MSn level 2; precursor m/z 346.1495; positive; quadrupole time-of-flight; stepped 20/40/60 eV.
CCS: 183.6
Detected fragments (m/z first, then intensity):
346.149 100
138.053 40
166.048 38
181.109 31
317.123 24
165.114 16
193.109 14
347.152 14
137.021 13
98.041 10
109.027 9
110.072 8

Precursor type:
[M+H]+
MONOISOTOPIC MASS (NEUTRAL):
345.1413
Give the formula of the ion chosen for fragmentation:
C14H19F3N5O2+
Major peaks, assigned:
317.123 C13H16F3N4O2+; 166.048 C6H7F3NO+; 138.053 C5H7F3N+
Formula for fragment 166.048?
C6H7F3NO+
To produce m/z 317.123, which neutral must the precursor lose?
CH3N
What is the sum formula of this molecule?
C14H18F3N5O2
What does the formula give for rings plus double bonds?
7
Key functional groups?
amide, lactam, secondary amine, piperazine, pyrrolidine, pyrazole, trifluoromethyl
Proposed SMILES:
Cn1cc(N2CCN(C(=O)C3CNCC3C(F)(F)F)CC2=O)cn1
